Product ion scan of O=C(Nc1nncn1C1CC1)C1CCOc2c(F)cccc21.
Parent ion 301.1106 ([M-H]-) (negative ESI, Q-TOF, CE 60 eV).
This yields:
major, > 30 %: 151.057; 83.036; 130.042; 124.034
moderate, 5–30 %: 103.054; 149.041; 177.034; 133.045
Ion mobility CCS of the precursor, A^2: 167.7
